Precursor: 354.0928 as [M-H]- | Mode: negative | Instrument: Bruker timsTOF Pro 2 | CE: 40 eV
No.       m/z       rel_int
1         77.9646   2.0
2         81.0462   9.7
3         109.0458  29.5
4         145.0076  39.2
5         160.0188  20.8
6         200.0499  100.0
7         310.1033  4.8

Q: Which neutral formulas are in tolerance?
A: C18H15ClFN5 (+0.2 ppm), C15H18FN3O4S (-0.4 ppm), C16H19F2N3S2 (+3.5 ppm), C13H22ClNO8 (-9.3 ppm); 94 CHNOPSFCl formulas within 10 ppm
Q: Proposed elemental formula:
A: C15H18FN3O4S
Q: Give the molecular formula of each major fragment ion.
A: 310.1033 C14H17FN3O2S-, 200.0499 C7H10N3O2S-, 160.0188 C4H6N3O2S-, 145.0076 C4H5N2O2S-, 109.0458 C7H6F-, 81.0462 C4H5N2-
Q: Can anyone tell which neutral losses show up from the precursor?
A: CO2 (carbon dioxide) to 310.1033
Q: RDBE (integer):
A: 8
Q: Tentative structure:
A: CCC(Cc1ccc(F)cc1)NS(=O)(=O)c1c(C(=O)O)cnn1C
